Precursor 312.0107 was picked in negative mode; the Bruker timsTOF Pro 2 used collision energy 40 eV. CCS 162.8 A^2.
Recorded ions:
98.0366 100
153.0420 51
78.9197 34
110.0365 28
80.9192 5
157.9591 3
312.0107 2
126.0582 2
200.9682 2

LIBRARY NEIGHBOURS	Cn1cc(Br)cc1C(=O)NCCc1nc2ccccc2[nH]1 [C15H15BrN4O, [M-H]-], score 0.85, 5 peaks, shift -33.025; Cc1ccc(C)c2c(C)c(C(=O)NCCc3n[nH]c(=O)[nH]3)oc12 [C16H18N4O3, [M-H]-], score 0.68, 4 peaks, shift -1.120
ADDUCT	[M-H]-
FORMULA	C10H12BrN5O2
FRAGMENTS	153.0420 C5H5N4O2-, 110.0365 C4H4N3O-, 98.0366 C3H4N3O-, 78.9197 Br-
SMILES	Cn1cc(Br)cc1C(=O)NCCc1n[nH]c(=O)[nH]1
